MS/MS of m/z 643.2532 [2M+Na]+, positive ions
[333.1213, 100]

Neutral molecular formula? C18H18N2O3
Which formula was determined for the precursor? C36H36N4NaO6+
MS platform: Bruker timsTOF Pro 2
CE: 20 eV
CCS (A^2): 251.4
